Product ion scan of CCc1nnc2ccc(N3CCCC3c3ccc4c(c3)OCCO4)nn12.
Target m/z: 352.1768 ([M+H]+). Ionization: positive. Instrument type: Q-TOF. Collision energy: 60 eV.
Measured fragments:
95.0486, 11
103.0549, 6
105.0705, 6
115.0548, 11
117.0700, 9
118.0419, 7
147.0675, 10
148.0735, 7
149.0826, 100
164.0935, 9
174.0685, 8
176.0935, 13
CCS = 188.1
